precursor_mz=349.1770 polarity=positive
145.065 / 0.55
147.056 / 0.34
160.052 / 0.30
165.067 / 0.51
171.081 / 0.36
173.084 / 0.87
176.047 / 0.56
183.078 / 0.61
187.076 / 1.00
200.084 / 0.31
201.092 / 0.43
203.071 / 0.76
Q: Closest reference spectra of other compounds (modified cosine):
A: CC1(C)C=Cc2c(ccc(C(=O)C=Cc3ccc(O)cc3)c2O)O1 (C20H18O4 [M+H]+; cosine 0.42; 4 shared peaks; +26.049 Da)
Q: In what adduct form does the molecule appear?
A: [M+H]+
Q: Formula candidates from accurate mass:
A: C19H20N6O (-0.4 ppm), C16H29O6P (-1.3 ppm), C17H30FO2PS (+2.6 ppm), C18H24N2O5 (+3.5 ppm), C18H24F4O2 (-4.4 ppm); 26 CHNOPSFCl formulas within 5 ppm
Q: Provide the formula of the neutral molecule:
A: C18H24N2O5
Q: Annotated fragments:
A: 183.078 C8H11N2O3+; 176.047 C10H8O3+; 165.067 C8H9N2O2+
Q: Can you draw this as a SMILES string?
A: CCCC1=C(C(=O)OCC)C(c2cccc(OC)c2OC)NC(=O)N1
Q: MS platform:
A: Orbitrap ID-X
Q: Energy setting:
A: NCE 60
